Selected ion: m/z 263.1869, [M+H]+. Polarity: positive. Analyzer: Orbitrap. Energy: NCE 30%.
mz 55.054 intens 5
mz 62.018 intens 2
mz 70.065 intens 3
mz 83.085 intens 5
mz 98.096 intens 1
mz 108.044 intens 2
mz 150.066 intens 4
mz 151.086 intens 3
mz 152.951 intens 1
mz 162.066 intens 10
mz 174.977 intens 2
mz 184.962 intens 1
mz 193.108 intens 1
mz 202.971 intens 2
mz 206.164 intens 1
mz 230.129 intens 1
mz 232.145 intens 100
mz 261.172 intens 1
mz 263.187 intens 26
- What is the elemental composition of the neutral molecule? C14H22N4O
- Assign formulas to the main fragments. 232.145 C13H18N3O+; 162.066 C8H8N3O+; 150.066 C7H8N3O+; 83.085 C6H11+; 55.054 C4H7+
- Observed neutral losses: CH5N (methylamine) to 232.145
- Give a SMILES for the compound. CNC(=O)Nc1cnc(N2CCCCC2C)c(C)c1
